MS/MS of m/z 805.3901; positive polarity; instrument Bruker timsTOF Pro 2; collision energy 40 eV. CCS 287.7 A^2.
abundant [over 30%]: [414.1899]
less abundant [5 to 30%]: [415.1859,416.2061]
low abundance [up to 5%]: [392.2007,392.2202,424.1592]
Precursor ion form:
[2M+Na]+
State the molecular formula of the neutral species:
C22H25N5O2
